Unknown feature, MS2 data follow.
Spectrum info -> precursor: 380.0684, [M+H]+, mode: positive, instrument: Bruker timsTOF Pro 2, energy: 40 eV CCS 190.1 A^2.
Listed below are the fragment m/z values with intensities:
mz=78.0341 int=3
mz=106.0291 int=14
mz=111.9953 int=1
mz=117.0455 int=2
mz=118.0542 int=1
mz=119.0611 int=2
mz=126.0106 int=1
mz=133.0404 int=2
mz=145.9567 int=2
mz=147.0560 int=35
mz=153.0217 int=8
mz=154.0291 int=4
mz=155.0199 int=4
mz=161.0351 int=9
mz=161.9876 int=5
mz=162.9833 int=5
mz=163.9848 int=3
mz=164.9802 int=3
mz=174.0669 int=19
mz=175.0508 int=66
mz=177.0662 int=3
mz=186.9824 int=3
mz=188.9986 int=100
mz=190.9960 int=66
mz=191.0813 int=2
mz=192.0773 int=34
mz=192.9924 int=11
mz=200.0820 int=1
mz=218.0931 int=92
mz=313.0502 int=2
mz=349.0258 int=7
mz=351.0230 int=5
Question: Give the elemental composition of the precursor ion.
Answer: C16H16Cl2N5O2+
Question: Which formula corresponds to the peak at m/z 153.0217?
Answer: C7H6ClN2+
Question: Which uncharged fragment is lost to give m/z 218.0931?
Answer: C5H4Cl2N2
Question: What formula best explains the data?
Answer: C16H15Cl2N5O2
Question: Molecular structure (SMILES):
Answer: Cc1cc(C(=O)NCCNc2ncc(Cl)cc2Cl)c2c(C)noc2n1
